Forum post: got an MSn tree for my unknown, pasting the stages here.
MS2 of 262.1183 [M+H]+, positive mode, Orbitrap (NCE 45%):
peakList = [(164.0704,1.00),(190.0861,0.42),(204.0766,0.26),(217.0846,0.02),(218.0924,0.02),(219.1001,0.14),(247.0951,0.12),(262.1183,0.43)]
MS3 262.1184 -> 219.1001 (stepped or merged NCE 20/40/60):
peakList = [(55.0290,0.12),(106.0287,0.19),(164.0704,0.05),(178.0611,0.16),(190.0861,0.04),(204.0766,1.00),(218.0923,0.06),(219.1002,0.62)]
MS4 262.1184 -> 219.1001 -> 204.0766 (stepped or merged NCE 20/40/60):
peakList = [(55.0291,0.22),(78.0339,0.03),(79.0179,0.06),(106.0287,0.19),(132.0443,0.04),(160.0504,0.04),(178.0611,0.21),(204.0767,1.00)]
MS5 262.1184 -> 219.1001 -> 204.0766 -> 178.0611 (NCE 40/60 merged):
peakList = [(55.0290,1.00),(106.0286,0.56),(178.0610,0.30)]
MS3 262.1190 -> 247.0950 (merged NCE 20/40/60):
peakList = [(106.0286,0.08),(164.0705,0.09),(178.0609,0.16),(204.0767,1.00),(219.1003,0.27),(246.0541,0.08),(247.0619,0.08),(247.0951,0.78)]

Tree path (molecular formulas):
C13H16N3O3+ -(C2H3O)-> C11H13N3O2+ -(CH3)-> C10H10N3O2+ -(C2H2)-> C8H8N3O2+
C13H16N3O3+ -(CH3)-> C12H13N3O3+
1. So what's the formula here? C13H15N3O3
2. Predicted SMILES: COc1cc(OC)cc(-c2nnc3n2CCOC3)c1
3. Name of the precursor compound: 3-(3,5-dimethoxyphenyl)-5H,6H,8H-[1,2,4]triazolo[3,4-c][1,4]oxazine
